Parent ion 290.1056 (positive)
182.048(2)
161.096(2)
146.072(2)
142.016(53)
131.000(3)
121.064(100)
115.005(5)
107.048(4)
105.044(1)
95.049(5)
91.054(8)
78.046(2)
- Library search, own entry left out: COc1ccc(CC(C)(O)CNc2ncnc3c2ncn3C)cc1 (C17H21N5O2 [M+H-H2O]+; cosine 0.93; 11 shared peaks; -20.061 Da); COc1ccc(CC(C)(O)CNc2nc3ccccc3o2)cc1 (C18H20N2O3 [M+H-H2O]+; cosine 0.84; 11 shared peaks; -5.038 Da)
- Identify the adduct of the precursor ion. [M+H-H2O]+
- So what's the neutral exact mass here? 307.1088
- What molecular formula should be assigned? C15H18ClN3O2
- Which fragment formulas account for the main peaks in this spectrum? 142.016 C5H5ClN3+, 121.064 C8H9O+, 91.054 C7H7+
- Output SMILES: COc1ccc(CC(C)(O)CNc2ncc(Cl)cn2)cc1
- What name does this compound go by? 1-[(5-Chloropyrimidin-2-yl)amino]-3-(4-methoxyphenyl)-2-methylpropan-2-ol
- Which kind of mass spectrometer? Orbitrap ID-X
- Energy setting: NCE 60
